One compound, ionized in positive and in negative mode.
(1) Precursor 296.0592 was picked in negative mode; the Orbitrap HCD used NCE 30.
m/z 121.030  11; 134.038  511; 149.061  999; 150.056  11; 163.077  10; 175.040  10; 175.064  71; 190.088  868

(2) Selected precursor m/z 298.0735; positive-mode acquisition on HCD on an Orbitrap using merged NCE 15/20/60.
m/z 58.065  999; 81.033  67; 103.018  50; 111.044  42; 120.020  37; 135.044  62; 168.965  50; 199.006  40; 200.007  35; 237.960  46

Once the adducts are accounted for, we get 297.0665 from 296.0592 as [M-H]-; 297.0662 from 298.0735 as [M+H]+.
1. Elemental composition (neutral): C13H15NO5S
2. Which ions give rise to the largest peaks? from the [M-H]- precursor, 134.038 C8H6O2-
3. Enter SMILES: COC(=O)c1ccc(S(=O)(=O)CC(=O)NC2CC2)cc1
4. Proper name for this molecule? methyl 4-[(cyclopropylcarbamoyl)methanesulfonyl]benzoate
